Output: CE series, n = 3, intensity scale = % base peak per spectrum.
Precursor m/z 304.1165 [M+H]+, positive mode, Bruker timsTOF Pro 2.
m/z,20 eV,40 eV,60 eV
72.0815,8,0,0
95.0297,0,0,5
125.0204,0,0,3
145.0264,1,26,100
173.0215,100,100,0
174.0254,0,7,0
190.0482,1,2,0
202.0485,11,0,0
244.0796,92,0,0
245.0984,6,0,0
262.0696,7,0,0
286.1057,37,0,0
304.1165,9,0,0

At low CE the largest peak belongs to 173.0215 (C8H4F3O+); by high CE, 145.0264 (C7H4F3+) is largest.
Question: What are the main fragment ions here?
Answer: 286.1057 C14H15F3NO2+, 244.0796 C11H12F2NO3+, 202.0485 C9H7F3NO+, 173.0215 C8H4F3O+, 145.0264 C7H4F3+
Question: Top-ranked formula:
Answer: C14H16F3NO3
Question: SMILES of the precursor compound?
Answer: CC(C)N(CCC(=O)O)C(=O)c1ccc(C(F)(F)F)cc1
